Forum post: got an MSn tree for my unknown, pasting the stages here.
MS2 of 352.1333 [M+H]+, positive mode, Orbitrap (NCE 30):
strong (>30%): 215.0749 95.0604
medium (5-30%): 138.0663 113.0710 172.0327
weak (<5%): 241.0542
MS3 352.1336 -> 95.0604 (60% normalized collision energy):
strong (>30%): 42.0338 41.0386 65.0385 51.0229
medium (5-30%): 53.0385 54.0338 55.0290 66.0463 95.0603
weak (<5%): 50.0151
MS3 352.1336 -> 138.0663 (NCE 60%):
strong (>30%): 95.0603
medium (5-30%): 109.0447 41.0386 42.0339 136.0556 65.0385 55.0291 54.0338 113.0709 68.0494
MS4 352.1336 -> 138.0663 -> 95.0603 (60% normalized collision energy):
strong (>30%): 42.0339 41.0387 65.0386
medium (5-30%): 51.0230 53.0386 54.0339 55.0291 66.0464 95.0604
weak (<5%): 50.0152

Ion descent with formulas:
C16H20ClFN5O+ -(C11H13ClFN3O)-> C5H7N2+
C16H20ClFN5O+ -(C10H12ClFN2)-> C6H8N3O+ -(CHNO)-> C5H7N2+
{"formula": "C16H19ClFN5O", "smiles": "Cc1cc(CNC(=O)N2CCN(c3ccc(F)cc3Cl)CC2)n[nH]1", "name": "4-(2-chloro-4-fluorophenyl)-N-[(3-methyl-1H-pyrazol-5-yl)methyl]piperazine-1-carboxamide"}
